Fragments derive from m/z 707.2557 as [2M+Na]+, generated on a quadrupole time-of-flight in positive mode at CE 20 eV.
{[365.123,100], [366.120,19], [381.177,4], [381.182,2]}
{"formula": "C17H18N4O4", "rdbe": "11"}
